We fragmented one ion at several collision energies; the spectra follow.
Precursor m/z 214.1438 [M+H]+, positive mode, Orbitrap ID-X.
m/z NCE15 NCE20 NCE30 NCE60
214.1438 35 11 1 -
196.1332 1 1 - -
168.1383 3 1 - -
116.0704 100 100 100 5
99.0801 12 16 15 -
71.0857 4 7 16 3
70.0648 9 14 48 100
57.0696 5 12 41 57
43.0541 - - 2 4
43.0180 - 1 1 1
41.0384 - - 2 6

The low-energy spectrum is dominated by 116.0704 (C5H10NO2+), the high-energy spectrum by 70.0648 (C4H8N+).
{"formula": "C11H19NO3", "smiles": "CC(C)(C)CC(=O)N1CCCC1C(=O)O", "name": "1-(3,3-dimethylbutanoyl)pyrrolidine-2-carboxylic acid"}
